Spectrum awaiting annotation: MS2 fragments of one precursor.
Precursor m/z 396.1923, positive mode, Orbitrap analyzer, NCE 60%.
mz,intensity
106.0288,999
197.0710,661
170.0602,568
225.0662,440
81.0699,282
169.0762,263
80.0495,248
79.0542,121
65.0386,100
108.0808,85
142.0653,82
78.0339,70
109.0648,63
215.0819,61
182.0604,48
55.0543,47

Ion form [M+H]+; neutral M computed as 396.1923 - 1.0073 = 395.1850.
41 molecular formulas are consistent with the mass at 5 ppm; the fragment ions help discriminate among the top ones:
C15H25N9O2S -0.4 ppm, 89%
C22H25N3O4 +1.3 ppm, 100%
C16H26N7O3P +3.9 ppm, 89%
Note: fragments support C22H25N3O4 best. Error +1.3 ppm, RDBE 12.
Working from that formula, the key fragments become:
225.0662 C13H9N2O2+, loss of C9H17NO2
197.0710 C12H9N2O+, loss of C10H17NO3
169.0762 C11H9N2+, loss of C11H17NO4
108.0808 C7H10N+, loss of C15H16N2O4
106.0288 C6H4NO+, loss of C16H22N2O3
81.0699 C6H9+, loss of C16H17N3O4
80.0495 C5H6N+, loss of C17H20N2O4
79.0542 C6H7+, loss of C16H19N3O4
65.0386 C5H5+, loss of C17H21N3O4
Final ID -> CCOC1CC(NC(=O)c2cccc(NC(=O)c3cccnc3)c2)C12CCCO2 | C22H25N3O4
